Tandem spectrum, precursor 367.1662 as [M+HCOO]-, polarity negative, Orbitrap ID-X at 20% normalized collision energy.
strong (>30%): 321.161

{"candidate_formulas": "C20H22N2O2 (-0.4 ppm), C12H24ClFN6O (-1.3 ppm), C13H22N8S (-2.5 ppm), C15H25F3N2S (-3.3 ppm), C17H23FN2O3 (-4.0 ppm); 14 CHNOPSFCl formulas within 5 ppm", "formula": "C20H22N2O2", "precursor_ion": "C21H23N2O4-", "rdbe": "11", "groups": "amide; benzene ring; pyridine", "smiles": "N(C(=O)c1cncc(O)c1)(C1CC1)C1CC(c2ccccc2C)C1"}
